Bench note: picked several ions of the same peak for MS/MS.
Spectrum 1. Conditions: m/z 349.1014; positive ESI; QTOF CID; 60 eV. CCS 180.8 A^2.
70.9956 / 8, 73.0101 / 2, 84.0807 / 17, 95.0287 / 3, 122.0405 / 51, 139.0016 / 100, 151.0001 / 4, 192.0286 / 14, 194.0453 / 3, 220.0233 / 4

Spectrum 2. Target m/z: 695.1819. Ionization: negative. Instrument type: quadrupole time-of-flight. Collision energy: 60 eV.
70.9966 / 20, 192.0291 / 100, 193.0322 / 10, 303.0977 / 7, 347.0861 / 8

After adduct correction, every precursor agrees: 348.0941 from 349.1014 as [M+H]+; 348.0946 from 695.1819 as [2M-H]-.
Formula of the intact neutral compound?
C17H17FN2O3S
Label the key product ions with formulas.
from the [2M-H]- precursor, 303.0977 C16H16FN2OS-, 192.0291 C10H7FNS-
Q: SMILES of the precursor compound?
Cc1nc(-c2ccc(F)cc2)sc1C(=O)N1CCCC(C(=O)O)C1
